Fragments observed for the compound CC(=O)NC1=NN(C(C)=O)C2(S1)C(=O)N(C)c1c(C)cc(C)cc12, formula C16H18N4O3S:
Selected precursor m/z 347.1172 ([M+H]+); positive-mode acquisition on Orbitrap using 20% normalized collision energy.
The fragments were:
strong (>30%): 246.0694 [C12H12N3OS+] 263.0959 [C12H15N4OS+] 305.1065 [C14H17N4O2S+]
medium (5-30%): 204.1131
weak (<5%): 187.0865 [C11H11N2O+]
